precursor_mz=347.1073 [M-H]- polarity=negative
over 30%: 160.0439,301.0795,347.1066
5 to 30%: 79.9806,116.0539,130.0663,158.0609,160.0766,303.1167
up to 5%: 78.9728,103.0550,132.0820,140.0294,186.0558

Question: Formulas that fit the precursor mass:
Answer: C17H20N2O4S (+0.6 ppm), C11H23Cl2FN4O3 (+4.2 ppm), C8H19F3N8S2 (+5.6 ppm); 90 CHNOPSFCl formulas within 10 ppm
Question: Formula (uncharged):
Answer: C17H20N2O4S
Question: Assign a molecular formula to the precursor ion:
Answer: C17H19N2O4S-
Question: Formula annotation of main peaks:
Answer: 303.1167 C16H19N2O2S-, 301.0795 C16H15NO3S-, 160.0766 C10H10NO-, 160.0439 C6H10NO2S-, 158.0609 C10H8NO-
Question: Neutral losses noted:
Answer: CO2 (carbon dioxide) to 303.1167
Question: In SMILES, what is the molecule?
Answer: CN1C(=O)CC(C(=O)NC2(C(=O)O)CCSCC2)c2ccccc21
Question: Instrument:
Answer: Bruker timsTOF Pro 2
Question: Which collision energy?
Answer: 20/40/60 eV combined
Question: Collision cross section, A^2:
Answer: 183.2
